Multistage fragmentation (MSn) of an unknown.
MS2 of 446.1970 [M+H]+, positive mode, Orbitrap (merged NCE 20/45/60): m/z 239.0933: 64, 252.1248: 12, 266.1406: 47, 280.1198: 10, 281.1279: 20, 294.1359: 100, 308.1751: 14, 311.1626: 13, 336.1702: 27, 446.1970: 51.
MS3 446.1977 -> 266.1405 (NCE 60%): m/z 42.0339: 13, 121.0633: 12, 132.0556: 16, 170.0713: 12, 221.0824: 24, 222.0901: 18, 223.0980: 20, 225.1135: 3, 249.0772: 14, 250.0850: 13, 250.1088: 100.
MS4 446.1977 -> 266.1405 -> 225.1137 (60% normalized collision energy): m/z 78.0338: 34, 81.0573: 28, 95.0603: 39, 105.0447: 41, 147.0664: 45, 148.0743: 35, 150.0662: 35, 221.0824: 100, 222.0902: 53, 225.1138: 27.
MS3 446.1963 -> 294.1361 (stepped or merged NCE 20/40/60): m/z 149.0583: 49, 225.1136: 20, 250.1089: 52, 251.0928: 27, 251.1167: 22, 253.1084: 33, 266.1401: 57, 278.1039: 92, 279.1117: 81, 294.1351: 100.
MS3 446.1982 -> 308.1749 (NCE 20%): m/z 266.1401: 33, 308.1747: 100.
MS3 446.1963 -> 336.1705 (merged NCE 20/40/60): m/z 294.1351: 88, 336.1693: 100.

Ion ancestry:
C20H28N7O3S+ -(C5H12N2O3S)-> C15H16N5+ -(C2H3N)-> C13H13N4+
C20H28N7O3S+ -(C4H12N2O2S)-> C16H16N5O+
1. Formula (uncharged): C20H27N7O3S
2. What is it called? Cerdulatinib
3. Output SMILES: CCS(=O)(=O)N1CCN(c2ccc(Nc3ncc(C(N)=O)c(NC4CC4)n3)cc2)CC1
